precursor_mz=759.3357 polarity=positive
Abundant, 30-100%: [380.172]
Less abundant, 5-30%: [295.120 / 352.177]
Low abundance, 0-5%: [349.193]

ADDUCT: [2M+H]+
FORMULA: C20H21N5O3
FRAGMENTS: 380.172 C20H22N5O3+, 352.177 C19H22N5O2+, 295.120 C16H15N4O2+
SMILES: CCC1C(=O)NCCN1C(=O)c1cccc(-c2cnc3[nH]c(=O)n(C)c3c2)c1
INSTRUMENT: Bruker timsTOF Pro 2
COLLISION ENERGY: 40 eV
CCS: 279.8
